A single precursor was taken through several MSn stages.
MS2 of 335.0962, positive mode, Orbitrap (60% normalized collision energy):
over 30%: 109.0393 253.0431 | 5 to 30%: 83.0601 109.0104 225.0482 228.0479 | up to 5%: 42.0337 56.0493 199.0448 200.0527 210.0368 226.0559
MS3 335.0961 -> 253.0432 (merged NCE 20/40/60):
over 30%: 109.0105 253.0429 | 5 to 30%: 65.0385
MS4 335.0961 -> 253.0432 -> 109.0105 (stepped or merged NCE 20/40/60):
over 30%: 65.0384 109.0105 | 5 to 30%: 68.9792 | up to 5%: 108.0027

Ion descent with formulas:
C18H15N4OS+ -(C4H6N2)-> C14H9N2OS+
1. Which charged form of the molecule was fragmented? [M+H]+
2. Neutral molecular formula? C18H14N4OS
3. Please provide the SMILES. Cn1nccc1C(=O)Nc1ccc(-c2nc3ccccc3s2)cc1
